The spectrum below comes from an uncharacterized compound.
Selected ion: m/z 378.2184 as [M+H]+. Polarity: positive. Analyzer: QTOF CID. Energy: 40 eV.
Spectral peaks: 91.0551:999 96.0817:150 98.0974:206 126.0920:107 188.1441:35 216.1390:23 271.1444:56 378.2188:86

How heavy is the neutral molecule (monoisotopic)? 377.2103. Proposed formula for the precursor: C23H28N3O2+. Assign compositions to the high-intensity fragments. 271.1444 C16H19N2O2+, 188.1441 C13H18N+, 126.0920 C7H12NO+, 98.0974 C6H12N+, 96.0817 C6H10N+, 91.0551 C7H7+. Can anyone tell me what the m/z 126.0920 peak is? C7H12NO+. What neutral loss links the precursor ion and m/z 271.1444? C7H9N. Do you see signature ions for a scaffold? 91.0551 = benzyl/tropylium. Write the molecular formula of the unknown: C23H27N3O2. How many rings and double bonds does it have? 12. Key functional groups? amide; lactam; tertiary amine; benzene ring; piperidine. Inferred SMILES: CC1(C(=O)Nc2ccc3c(c2)NC(=O)CC3)CCN(Cc2ccccc2)CC1.
